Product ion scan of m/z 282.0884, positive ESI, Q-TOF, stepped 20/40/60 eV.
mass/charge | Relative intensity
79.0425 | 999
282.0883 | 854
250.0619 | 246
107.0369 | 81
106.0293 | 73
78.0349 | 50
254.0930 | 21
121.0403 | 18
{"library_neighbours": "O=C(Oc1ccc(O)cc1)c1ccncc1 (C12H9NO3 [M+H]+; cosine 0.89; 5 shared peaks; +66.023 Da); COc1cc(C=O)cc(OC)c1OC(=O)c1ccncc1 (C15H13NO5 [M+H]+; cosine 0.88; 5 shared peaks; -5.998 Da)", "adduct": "[M+H]+", "candidate_formulas": "C15H11N3O3 (+3.9 ppm), C12H15ClF3NO (+6.0 ppm), C8H8FN9O2 (+9.3 ppm); 33 CHNOPSFCl formulas within 10 ppm", "formula": "C15H11N3O3", "precursor_ion": "C15H12N3O3+", "rdbe": "12", "smiles": "COC(=O)c1cccc(-c2noc(-c3ccncc3)n2)c1"}
